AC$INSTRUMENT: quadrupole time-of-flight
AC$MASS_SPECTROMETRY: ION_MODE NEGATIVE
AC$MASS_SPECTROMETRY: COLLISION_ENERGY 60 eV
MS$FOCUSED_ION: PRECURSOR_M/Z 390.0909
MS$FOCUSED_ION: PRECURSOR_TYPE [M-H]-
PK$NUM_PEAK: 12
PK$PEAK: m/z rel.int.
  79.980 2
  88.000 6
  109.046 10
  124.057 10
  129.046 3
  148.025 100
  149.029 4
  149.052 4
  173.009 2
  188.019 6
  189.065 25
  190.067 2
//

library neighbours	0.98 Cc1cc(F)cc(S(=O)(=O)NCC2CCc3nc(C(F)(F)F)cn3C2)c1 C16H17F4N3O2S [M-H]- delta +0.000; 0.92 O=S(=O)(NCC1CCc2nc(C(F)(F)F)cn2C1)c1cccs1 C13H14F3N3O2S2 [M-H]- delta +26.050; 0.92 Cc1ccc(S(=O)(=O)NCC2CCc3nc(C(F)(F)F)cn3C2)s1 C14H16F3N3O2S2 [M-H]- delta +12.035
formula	C16H17F4N3O2S
precursor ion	C16H16F4N3O2S-
rdbe	8
smiles	Cc1ccc(S(=O)(=O)NCC2CCc3nc(C(F)(F)F)cn3C2)cc1F
name	3-fluoro-4-methyl-N-{[2-(trifluoromethyl)-5H,6H,7H,8H-imidazo[1,2-a]pyridin-6-yl]methyl}benzene-1-sulfonamide
